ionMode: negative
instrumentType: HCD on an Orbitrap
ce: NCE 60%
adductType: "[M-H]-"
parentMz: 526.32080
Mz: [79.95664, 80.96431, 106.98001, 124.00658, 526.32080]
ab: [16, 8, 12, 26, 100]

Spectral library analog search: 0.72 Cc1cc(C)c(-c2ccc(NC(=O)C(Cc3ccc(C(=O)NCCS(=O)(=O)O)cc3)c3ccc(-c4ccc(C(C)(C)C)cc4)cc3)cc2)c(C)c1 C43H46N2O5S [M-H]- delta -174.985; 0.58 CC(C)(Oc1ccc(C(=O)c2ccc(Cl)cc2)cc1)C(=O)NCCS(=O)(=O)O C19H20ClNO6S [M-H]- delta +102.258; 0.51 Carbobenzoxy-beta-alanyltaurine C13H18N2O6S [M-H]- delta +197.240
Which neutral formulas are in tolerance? C28H49NO6S (0.0 ppm), C21H43F6N5O3 (+2.0 ppm), C26H47Cl2N7 (+2.0 ppm), C25H47F2NO8 (+2.1 ppm), C25H46F4N3O2P (+3.2 ppm); 55 CHNOPSFCl formulas within 5 ppm
Composition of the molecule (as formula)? C28H49NO6S
Name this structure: Tauro-Obeticholic acid
Structure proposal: CCC1C(O)C2C3CCC(C(C)CCC(=O)NCCS(=O)(=O)O)C3(C)CCC2C2(C)CCC(O)CC12
